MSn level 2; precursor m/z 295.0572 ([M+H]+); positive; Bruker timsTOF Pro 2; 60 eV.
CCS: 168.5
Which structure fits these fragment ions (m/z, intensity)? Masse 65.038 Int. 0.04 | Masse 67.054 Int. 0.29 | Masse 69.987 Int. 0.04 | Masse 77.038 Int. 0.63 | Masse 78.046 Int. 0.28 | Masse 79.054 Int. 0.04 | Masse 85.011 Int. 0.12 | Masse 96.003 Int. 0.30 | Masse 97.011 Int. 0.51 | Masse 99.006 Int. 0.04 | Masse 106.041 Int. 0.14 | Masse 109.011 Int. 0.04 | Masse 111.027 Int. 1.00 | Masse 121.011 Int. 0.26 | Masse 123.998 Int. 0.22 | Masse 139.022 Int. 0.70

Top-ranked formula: C13H14N2O2S2
In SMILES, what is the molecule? CCc1ccsc1C(=O)Nc1nc2c(s1)COCC2
